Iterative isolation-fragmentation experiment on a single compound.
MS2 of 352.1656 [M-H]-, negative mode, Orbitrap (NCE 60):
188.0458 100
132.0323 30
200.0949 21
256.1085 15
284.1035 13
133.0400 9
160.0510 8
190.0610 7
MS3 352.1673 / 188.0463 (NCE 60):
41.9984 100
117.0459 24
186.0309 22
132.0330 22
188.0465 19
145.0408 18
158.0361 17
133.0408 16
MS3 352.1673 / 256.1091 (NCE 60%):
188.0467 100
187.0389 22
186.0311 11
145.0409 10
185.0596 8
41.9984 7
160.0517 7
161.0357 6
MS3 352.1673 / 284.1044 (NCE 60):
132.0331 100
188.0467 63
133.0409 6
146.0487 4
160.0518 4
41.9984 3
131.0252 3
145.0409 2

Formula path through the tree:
C20H22N3O3-, minus C11H16O gives C9H6N3O2-
C20H22N3O3-, minus C6H8O gives C14H14N3O2-
C20H22N3O3-, minus C5H8 gives C15H14N3O3-
- Neutral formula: C20H23N3O3
- Annotation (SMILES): [nH]1c(=O)n(C2CCCC2)c2ccc(C(=O)N(C)Cc3occc3C)cc12
